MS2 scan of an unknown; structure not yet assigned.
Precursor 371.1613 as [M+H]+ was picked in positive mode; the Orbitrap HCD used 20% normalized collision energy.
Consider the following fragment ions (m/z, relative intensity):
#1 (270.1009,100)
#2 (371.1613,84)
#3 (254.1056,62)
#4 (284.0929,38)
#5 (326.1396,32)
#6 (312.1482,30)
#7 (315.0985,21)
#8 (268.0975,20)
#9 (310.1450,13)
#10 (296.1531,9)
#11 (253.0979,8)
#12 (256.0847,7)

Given [M+H]+, one obtains M = 371.1613 - 1.0073 = 370.1540 Da.
Formula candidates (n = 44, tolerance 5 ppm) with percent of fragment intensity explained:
C13H22N8O3S +1.3 ppm, 98%
C20H22N2O5 +3.1 ppm, 100%
C8H22F4N8O2S +4.8 ppm, 96%
Best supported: C20H22N2O5, mass error +3.1 ppm, RDBE 11.
Working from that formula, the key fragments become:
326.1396 C19H20NO4+, loss of CH3NO
315.0985 C16H15N2O5+, loss of butene (C4H8)
312.1482 C18H20N2O3+, loss of C2H3O2
310.1450 C19H20NO3+, loss of CH3NO2
296.1531 C18H20N2O2+, loss of C2H3O3
284.0929 C16H14NO4+, loss of C4H9NO
270.1009 C15H14N2O3+, loss of C5H9O2
268.0975 C16H14NO3+, loss of C4H9NO2
254.1056 C15H14N2O2+, loss of C5H9O3
Substructure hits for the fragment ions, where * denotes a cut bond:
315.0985 *OC(=O)c1c(C)nc(C)c(C(=O)OC)c1-c1ccccc1N=O
312.1482 *c1c(C)nc(C)c(C(=O)OCC(C)C)c1-c1ccccc1N=O
310.1450 *C(=O)c1c(C)nc(C)c(C(=O)OCC(C)C)c1-c1ccccc1*
284.0929 *OC(=O)c1c(C)nc(C)c(C(=O)OC)c1-c1ccccc1*
What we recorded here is Dehydronitrosonisoldipine, with formula C20H22N2O5 and SMILES COC(=O)c1c(C)nc(C)c(C(=O)OCC(C)C)c1-c1ccccc1N=O.
